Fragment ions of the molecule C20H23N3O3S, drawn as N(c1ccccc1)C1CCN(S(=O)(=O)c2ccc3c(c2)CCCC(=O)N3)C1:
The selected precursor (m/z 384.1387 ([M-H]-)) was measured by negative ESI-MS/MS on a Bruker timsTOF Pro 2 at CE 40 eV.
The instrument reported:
159.0688 999
175.0649 620
384.1391 227
223.0307 149
342.1262 130
224.0365 97
131.0378 78
224.0412 61
205.0203 28
159.1255 24
CCS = 191.4
